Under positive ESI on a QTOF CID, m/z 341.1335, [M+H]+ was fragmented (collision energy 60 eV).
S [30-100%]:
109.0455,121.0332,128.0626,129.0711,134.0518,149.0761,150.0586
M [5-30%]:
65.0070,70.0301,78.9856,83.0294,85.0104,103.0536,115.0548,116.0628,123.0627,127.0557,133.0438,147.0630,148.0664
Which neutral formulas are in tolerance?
C16H21FN2O3S (+1.6 ppm), C16H24ClF3S (+6.7 ppm), C11H19F3N6OS (-9.1 ppm); 71 CHNOPSFCl formulas within 10 ppm
Molecular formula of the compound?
C16H21FN2O3S
Which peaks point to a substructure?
109.0455 = fluorobenzyl
Chemical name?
N-[(4-cyclopropyl-2-fluorophenyl)methyl]-1,1-dioxo-1lambda6,4-thiazepane-4-carboxamide
Putative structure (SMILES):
O=C(NCc1ccc(C2CC2)cc1F)N1CCCS(=O)(=O)CC1
